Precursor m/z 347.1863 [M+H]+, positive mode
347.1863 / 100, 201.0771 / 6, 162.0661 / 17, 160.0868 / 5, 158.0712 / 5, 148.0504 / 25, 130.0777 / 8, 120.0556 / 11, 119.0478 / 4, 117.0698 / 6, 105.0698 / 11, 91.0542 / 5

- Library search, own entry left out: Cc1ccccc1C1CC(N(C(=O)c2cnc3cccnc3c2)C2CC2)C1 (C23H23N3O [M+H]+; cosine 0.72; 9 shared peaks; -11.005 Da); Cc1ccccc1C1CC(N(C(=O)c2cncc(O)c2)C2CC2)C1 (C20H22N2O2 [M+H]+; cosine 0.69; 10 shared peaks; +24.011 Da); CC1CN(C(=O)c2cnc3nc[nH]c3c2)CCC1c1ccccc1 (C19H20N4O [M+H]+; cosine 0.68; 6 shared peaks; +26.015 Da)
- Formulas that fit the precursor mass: C21H22N4O (-1.0 ppm), C11H28FN4O5P (+2.6 ppm), C14H19FN10 (+3.5 ppm), C18H28F2O2S (+3.5 ppm), C18H23FN4O2 (-4.3 ppm); 22 CHNOPSFCl formulas within 5 ppm
- Suggest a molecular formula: C21H22N4O
- Detected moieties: amide; benzene ring; imidazole; pyrimidine
- Which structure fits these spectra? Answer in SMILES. Cc1ccccc1C1CC(N(C(=O)c2cnc3nccn3c2)C2CC2)C1
- Instrument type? Orbitrap ID-X
- Which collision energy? stepped or merged NCE 15/20/45/60
